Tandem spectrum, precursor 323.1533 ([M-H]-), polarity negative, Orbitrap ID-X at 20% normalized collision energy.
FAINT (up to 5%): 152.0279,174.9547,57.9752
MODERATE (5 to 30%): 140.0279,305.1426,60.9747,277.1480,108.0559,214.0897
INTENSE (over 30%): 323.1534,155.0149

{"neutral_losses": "H2O (water) to 305.1426", "formula": "C15H24N4O2S", "smiles": "c1([S+]([O-])CC(=O)NC2CCCC(C)C2C)n[nH]c(C2CC2)n1"}
